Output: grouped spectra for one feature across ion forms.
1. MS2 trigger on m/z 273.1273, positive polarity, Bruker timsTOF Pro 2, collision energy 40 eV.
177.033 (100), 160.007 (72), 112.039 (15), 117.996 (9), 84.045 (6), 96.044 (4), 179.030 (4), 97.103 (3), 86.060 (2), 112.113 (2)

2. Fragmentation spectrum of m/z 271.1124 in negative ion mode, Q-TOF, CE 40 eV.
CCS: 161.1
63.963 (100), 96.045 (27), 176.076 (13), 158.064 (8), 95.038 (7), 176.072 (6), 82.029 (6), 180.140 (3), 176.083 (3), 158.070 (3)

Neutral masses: 272.1200 from 273.1273 as [M+H]+; 272.1197 from 271.1124 as [M-H]-.
- State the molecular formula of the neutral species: C12H20N2O3S
- Give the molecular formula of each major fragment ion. from the [M-H]- precursor, 176.076 C7H14NO2S-, 158.064 C7H12NOS-, 96.045 C5H6NO-, 95.038 C5H5NO-, 63.963 O2S-
- Putative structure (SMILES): Cc1noc(C)c1S(=O)(=O)NC1CCC(C)CC1
